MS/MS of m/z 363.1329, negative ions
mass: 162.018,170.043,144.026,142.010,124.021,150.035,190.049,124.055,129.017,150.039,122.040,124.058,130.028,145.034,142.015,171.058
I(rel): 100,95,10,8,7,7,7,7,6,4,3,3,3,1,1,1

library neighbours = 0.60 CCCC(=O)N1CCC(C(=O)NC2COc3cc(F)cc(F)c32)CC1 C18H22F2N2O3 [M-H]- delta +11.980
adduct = [M-H]-
formula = C19H19F3N2O2
fragments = 190.049 C8H7F3NO-; 162.018 C6H3F3NO-; 144.026 C6H4F2NO-; 124.021 C6H3FNO-
smiles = CC(C(=O)NC1CCCc2ccccc21)n1cc(C(F)(F)F)ccc1=O
instrument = Bruker timsTOF Pro 2
collision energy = 40 eV
ccs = 182.9
